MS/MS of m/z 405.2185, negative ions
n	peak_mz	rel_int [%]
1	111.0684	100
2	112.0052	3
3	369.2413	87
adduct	[M+Cl]-
formula	C20H30N6O
fragments	369.2413 C20H29N6O-, 111.0684 C4H7N4-
smiles	c1(CN2CCC(CC)(CNC(=O)NC(C)c3nc[nH]n3)CC2)ccccc1
instrument	Bruker timsTOF Pro 2
collision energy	20/40/60 eV combined
ccs	206.0
